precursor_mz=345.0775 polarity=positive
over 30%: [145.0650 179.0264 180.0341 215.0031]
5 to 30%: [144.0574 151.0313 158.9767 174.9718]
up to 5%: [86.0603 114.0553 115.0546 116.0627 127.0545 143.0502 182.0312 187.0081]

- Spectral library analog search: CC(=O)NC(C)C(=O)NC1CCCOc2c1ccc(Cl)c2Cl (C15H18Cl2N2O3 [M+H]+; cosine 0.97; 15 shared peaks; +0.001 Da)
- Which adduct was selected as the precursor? [M+H]+
- Molecular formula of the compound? C15H18Cl2N2O3
- Precursor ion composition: C15H19Cl2N2O3+
- Annotate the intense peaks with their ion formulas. 215.0031 C10H9Cl2O+, 179.0264 C10H8ClO+, 174.9718 C7H5Cl2O+, 158.9767 C7H5Cl2+, 151.0313 C9H8Cl+, 145.0650 C10H9O+, 114.0553 C5H8NO2+
- Enter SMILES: N(C(=O)CNC(=O)CC)C1CCCOc2c1ccc(Cl)c2Cl
- What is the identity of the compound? N-{[(8,9-dichloro-2,3,4,5-tetrahydro-1-benzoxepin-5-yl)carbamoyl]methyl}propanamide
- MS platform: Bruker timsTOF Pro 2
- Which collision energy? 40 eV
- CCS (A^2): 182.5
